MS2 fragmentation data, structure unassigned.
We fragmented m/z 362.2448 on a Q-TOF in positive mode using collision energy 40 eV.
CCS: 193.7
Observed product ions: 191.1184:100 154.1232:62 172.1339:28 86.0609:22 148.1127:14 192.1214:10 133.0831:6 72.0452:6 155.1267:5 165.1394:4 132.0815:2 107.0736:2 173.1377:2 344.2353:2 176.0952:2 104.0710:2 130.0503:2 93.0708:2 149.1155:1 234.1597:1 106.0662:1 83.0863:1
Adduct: [M+H]+
Neutral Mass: 361.2365
Precursor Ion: C20H32N3O3+
Fragments: 191.1184 C11H15N2O+, 172.1339 C9H18NO2+, 154.1232 C9H16NO+
Formula: C20H31N3O3
Rdbe: 7
Groups: alcohol, urea, pyridine, morpholine
Smiles: CC(C)(C)c1ccncc1CNC(=O)N1CCOCC1C1CCCC1O
Name: N-[(4-tert-butylpyridin-3-yl)methyl]-3-(2-hydroxycyclopentyl)morpholine-4-carboxamide
